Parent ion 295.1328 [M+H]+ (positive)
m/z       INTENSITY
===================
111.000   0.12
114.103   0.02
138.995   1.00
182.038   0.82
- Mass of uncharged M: 294.1247
- Write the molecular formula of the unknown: C14H19ClN4O
- Structural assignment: C=C(C)CNC(N)=NCCNC(=O)c1ccc(Cl)cc1
- Instrument: Bruker timsTOF Pro 2
- Which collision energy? 40 eV
- CCS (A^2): 174.8
